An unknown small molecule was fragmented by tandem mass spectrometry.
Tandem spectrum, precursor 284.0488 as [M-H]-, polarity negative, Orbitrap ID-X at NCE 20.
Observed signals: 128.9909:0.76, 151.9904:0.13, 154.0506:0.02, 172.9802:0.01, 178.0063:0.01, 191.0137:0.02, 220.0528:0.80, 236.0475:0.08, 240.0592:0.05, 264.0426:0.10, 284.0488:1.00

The [M-H]- assignment implies a neutral mass of 284.0488 + 1.0073 = 285.0561 Da.
Formula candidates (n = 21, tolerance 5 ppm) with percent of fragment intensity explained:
C12H13FNO4P -1.9 ppm, 100%
C13H13ClFNO3 -2.5 ppm, 98%
C6H10ClF2N7O2 +2.9 ppm, 91%
Fragments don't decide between C13H13ClFNO3 and C12H13FNO4P here. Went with C13H13ClFNO3 (-2.5 ppm, RDBE 7).
Here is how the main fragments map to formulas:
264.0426 C13H11ClNO3-, loss of hydrogen fluoride (FH)
240.0592 C12H12ClFNO-, loss of carbon dioxide (CO2)
236.0475 C12H11ClNO2-, loss of CHFO
220.0528 C12H11ClNO-, loss of CHFO2
151.9904 C7H3ClNO-, loss of C6H9FO2
128.9909 C6H3ClF-, loss of C7H9NO3
Here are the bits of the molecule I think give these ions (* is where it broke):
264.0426 *c1ccc(Cl)cc1C(=O)NC1(C(=O)O)CCCC1
240.0592 *C1(NC(=O)c2cc(Cl)ccc2F)CCCC1
220.0528 *c1ccc(Cl)cc1C(=O)NC1(*)CCCC1
151.9904 *NC(=O)c1cc(Cl)ccc1*
All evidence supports C13H13ClFNO3 with the connectivity O=C(NC1(C(=O)O)CCCC1)c1cc(Cl)ccc1F.
